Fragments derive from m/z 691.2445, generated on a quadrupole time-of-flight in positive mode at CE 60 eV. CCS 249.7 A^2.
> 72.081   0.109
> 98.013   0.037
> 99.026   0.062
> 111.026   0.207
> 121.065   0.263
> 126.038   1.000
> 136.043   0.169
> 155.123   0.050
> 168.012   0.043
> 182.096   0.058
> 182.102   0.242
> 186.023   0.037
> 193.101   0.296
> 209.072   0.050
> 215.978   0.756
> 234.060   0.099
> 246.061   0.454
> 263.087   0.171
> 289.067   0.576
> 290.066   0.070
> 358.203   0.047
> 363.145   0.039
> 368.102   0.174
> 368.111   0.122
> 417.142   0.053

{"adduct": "[2M+H]+", "formula": "C14H23N3O3S2", "precursor_ion": "C28H47N6O6S4+", "fragments": "289.067 C11H17N2O3S2+; 246.061 C10H16NO2S2+; 234.060 C9H16NO2S2+; 215.978 C7H6NO3S2+; 136.043 C4H10NO2S+; 126.038 C6H8NS+; 111.026 C6H7S+; 72.081 C4H10N+", "smiles": "C(CNC(=O)NC1CC1)c1ccc(S(=O)(=O)N(CC)CC)s1"}
